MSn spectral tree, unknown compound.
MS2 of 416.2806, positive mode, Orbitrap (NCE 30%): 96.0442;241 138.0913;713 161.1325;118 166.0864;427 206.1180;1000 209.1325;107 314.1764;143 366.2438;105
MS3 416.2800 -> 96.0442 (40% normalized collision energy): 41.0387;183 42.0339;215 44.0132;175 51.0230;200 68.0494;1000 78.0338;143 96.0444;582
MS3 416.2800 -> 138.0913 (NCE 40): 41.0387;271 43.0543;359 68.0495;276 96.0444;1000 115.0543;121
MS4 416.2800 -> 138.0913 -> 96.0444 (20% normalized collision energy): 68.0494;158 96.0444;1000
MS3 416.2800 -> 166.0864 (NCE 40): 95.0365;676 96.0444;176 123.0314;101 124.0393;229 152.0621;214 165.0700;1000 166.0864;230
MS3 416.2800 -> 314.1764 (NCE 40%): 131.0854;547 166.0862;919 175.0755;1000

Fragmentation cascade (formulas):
C25H38NO4+ -(C20H32O3)-> C5H6NO+
C25H38NO4+ -(C6H14O)-> C19H24NO3+
ADDUCT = [M+H-H2O]+
FORMULA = C25H39NO5
NP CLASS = Alkaloids > Pseudoalkaloids
SMILES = COC1CC(=O)C23C(=O)NC(CC(C)C)C2C(C)C(C)=CC3C=C(C)CCC(O)C1O
NAME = Flavichalasine F
MAIN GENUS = Aspergillus
